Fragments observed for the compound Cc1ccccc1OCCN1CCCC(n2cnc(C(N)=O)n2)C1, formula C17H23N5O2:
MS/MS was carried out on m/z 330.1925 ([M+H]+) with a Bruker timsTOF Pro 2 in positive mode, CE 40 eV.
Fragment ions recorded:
- 135.081 (100.0);
- 135.085 (41.7);
- 152.121 (19.8);
- 234.149 (40.0)
CCS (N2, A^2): 282.5
